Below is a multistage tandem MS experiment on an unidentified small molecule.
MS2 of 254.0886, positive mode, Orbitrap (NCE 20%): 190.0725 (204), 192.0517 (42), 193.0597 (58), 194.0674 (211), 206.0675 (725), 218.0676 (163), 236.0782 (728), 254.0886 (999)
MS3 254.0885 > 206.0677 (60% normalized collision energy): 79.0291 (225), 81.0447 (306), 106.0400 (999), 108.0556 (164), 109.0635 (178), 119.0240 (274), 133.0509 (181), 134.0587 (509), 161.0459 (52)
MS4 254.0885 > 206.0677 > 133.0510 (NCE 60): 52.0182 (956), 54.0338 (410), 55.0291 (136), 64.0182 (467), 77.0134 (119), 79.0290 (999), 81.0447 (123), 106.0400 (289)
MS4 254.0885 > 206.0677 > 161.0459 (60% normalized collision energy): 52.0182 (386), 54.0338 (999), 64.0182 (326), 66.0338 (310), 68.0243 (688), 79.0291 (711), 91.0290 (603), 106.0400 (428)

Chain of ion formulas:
C9H12N5O4+ -(CH4O2)-> C8H8N5O2+ -(C2H3NO2)-> C6H5N4+
C9H12N5O4+ -(CH4O2)-> C8H8N5O2+ -(CH3NO)-> C7H5N4O+
Question: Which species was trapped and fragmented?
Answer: [M+H]+
Question: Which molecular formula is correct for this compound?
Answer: C9H11N5O4
Question: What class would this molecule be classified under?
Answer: Pterins and derivatives
Question: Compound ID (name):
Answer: neopterin
Question: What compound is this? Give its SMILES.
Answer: OCC(O)C(O)c1cnc2[nH]c(N)nc(=O)c2n1
